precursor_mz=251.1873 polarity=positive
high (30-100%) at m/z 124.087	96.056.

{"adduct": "[M+H]+", "formula": "C13H22N4O", "rdbe": "5", "smiles": "n1(CC)nc(C)c(CNC(=O)CCC2CCC2)n1", "instrument": "Bruker timsTOF Pro 2", "collision_energy": "40 eV", "ccs": "163.8"}
